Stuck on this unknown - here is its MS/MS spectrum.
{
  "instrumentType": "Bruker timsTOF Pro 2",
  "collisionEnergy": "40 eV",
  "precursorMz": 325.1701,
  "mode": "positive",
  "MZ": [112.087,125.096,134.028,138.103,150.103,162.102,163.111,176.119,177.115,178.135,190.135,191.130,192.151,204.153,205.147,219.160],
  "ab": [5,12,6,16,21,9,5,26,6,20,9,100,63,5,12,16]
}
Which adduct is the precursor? [M+H]+
Empirical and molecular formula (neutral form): C15H24N4O2S
Canonical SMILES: CC(C)c1n[nH]c(C2CN(S(=O)(=O)C3CC3)CC2C2CC2)n1
